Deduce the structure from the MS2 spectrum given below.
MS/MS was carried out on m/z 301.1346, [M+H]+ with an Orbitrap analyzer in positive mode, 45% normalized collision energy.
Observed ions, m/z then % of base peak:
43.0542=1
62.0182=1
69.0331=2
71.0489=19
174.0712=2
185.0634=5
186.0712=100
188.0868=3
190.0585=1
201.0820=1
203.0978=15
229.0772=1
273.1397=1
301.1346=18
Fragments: 203.0978 C12H12FN2+, 186.0712 C12H9FN+, 71.0489 C4H7O+
Formula: C17H17FN2O2
Groups: amide; benzene ring; pyridine; aryl fluoride
Smiles: O=C(NCc1cccnc1-c1ccc(F)cc1)C1CCCO1
Name: N-{[2-(4-FLUOROPHENYL)PYRIDIN-3-YL]METHYL}OXOLANE-2-CARBOXAMIDE
